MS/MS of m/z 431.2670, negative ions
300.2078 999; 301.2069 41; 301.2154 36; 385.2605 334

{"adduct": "[M+HCOO]-", "formula": "C22H34N4O2", "neutral_losses": "CH2O2 (formic acid from the adduct) to 385.2605", "smiles": "CC(C)NC(=O)N1CCCC1C(=O)NC1CCN(Cc2ccccc2C)CC1", "name": "(2S)-N2-{1-[(2-methylphenyl)methyl]piperidin-4-yl}-N1-(propan-2-yl)pyrrolidine-1,2-dicarboxamide", "instrument": "Bruker timsTOF Pro 2", "collision_energy": "20/40/60 eV combined", "ccs": "211.6"}
